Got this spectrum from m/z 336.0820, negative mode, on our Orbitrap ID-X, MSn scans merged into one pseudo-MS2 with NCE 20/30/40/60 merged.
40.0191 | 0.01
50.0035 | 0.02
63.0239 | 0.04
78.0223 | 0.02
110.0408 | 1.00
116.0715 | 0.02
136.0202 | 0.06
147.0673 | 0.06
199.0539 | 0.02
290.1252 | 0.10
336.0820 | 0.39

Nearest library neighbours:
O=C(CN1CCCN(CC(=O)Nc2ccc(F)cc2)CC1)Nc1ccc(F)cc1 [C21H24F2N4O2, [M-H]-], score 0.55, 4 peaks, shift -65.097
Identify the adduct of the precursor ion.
[M-H]-
Which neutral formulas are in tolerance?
C14H18ClF2NO4 (+0.1 ppm), C15H16FN3O3S (-1.1 ppm), C10H23Cl2FN3O2P (+1.1 ppm), C9H16ClN7O5 (-2.6 ppm), C16H20NO3PS (-2.6 ppm); 41 CHNOPSFCl formulas within 5 ppm
Suggest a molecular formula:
C15H16FN3O3S
Structure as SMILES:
CN(C)S(=O)(=O)c1cccc(NC(=O)Cc2ccc(F)cn2)c1
